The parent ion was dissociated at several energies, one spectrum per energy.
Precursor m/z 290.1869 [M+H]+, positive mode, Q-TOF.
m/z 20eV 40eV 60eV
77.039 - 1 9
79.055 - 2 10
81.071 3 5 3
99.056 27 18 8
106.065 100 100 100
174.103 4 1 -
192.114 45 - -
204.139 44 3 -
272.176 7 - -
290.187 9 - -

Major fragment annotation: 204.139 C13H18NO+; 192.114 C10H14N3O+; 106.065 C7H8N+; 99.056 C4H7N2O+
What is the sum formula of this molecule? C16H23N3O2
Please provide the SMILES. CC(C)CCC(=O)Nc1ccccc1CN1CCNC1=O
